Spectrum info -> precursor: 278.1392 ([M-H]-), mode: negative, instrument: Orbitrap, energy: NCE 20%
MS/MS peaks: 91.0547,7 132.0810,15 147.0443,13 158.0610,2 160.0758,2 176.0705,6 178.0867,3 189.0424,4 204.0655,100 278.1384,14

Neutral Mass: 279.1471
Precursor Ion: C15H20NO4-
Fragments: 204.0655 C11H10NO3-, 176.0705 C10H10NO2-, 147.0443 C9H7O2-, 132.0810 C9H10N-, 91.0547 C7H7-
Formula: C15H21NO4
Rdbe: 6
Class: Organic acids and derivatives / Carboxylic acids and derivatives
Groups: carboxylic acid; carbamate; benzene ring
Smiles: CN(C(=O)OC(C)(C)C)C(Cc1ccccc1)C(=O)O
Name: Boc-N-Me-Phe-OH
